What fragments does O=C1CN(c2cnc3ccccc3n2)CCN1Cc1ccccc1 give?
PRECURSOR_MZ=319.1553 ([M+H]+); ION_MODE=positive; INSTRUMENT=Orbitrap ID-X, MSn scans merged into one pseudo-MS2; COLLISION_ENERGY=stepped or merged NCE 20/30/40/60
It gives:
91.0541   100 C7H7+; 319.1551   60 C19H19N4O+; 186.1024   29 C11H12N3+; 65.0384   29; 134.0963   19 C9H12N+; 291.1604   8 C18H19N4+; 172.0868   7 C10H10N3+; 145.0759   5 C9H9N2+; 170.0712   4 C10H8N3+; 227.0927   4 C12H11N4O+; 131.0602   4 C8H7N2+; 158.0711   3 C9H8N3+; 129.0446   3 C8H5N2+; 63.0228   3; 130.0398   3; 51.0229   3
